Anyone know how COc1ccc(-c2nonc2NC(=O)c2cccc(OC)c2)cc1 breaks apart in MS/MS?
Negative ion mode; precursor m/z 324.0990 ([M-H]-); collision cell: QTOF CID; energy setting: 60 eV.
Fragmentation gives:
89.0272=22 = C6H3N-; 92.0271=566; 117.0221=60 = C7H3NO-; 132.0329=89 = C7H4N2O-; 160.0277=1000 = C8H4N2O2-; 175.0512=40 = C9H7N2O2-
CCS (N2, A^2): 179.4
